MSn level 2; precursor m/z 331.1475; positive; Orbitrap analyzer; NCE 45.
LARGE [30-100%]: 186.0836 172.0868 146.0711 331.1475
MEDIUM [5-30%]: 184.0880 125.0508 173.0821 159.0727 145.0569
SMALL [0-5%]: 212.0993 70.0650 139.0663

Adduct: [M+H]+
Neutral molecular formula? C16H16F2N6
Can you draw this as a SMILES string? Cc1nc(C(F)F)cc(N2CCN(c3ncccc3C#N)CC2)n1
